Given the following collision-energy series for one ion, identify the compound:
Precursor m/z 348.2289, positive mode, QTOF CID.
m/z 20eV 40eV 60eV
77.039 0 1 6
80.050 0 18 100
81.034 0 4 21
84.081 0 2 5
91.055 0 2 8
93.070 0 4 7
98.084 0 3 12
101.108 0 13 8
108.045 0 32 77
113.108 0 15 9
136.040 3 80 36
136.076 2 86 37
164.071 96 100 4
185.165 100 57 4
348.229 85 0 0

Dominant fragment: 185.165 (C10H21N2O+) at low energy, 80.050 (C5H6N+) at high energy.
Fragmented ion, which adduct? [M+H]+. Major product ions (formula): 185.165 C10H21N2O+, 164.071 C9H10NO2+, 136.076 C8H10NO+, 136.040 C7H6NO2+, 113.108 C6H13N2+, 108.045 C6H6NO+, 101.108 C5H13N2+, 98.084 C5H10N2+. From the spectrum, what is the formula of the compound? C19H29N3O3. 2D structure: CCOc1cccc(CC(=O)N2CCN(C3CCOCC3)CC2C)n1.
